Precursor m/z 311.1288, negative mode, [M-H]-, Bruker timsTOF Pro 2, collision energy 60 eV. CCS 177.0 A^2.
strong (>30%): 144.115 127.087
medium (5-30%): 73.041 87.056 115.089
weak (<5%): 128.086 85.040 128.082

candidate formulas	C14H21ClN4O2 (+2.5 ppm), C20H16N4 (-4.5 ppm), C13H25ClO6 (+6.8 ppm); 39 CHNOPSFCl formulas within 10 ppm
formula	C14H21ClN4O2
groups	amide; primary amine; urea; benzene ring; aryl chloride
smiles	CC(C)(N)CNC(=O)CNC(=O)NCc1ccc(Cl)cc1
